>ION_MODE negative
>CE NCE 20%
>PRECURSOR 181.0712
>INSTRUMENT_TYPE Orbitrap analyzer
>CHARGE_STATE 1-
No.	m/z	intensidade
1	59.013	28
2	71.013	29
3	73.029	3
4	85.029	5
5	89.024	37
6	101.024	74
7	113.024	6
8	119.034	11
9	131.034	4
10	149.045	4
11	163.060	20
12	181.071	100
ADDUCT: [M-H]-
NEUTRAL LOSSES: H2O (water) to 163.060
FORMULA: C6H14O6
SMILES: OCC(O)C(O)C(O)C(O)CO
NAME: Allitol
